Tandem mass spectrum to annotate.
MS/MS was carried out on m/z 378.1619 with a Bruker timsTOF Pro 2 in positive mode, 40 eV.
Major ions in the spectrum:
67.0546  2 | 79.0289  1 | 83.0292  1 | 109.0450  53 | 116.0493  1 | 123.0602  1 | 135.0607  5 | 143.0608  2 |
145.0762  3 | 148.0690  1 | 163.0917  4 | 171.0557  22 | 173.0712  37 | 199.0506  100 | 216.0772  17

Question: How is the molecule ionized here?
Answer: [M+H]+
Question: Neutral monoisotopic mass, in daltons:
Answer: 377.1540
Question: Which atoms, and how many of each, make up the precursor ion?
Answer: C22H21FN3O2+
Question: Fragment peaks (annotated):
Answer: 216.0772 C11H10N3O2+, 199.0506 C11H7N2O2+, 173.0712 C10H9N2O+, 171.0557 C10H7N2O+, 109.0450 C7H6F+
Question: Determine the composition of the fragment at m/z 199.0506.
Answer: C11H7N2O2+
Question: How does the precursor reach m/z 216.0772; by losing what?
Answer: C11H11F
Question: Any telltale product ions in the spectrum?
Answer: 109.0450 = fluorobenzyl
Question: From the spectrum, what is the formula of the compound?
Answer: C22H20FN3O2
Question: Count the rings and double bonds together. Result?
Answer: 14
Question: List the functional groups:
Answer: amide, benzene ring, aryl fluoride
Question: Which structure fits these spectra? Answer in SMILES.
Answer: O=C(NC1(Cc2cccc(F)c2)CCC1)c1cccc(Oc2cnccn2)c1
